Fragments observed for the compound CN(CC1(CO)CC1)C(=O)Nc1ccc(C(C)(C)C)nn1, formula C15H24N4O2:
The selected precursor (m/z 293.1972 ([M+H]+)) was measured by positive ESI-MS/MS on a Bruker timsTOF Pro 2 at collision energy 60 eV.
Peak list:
82.0657, 9 "C5H8N+"; 96.0328, 11; 98.0972, 11 "C6H12N+"; 109.0643, 16 "C7H9O+"; 122.0358, 24 "C5H4N3O+"; 122.0720, 27; 134.0719, 9 "C7H8N3+"; 135.0434, 32; 136.0877, 22 "C7H10N3+"; 137.0952, 44; 148.0511, 86 "C7H6N3O+"; 152.1187, 20 "C8H14N3+"; 162.0669, 50 "C8H8N3O+"; 163.0748, 100; 178.0986, 81 "C9H12N3O+"
CCS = 174.2
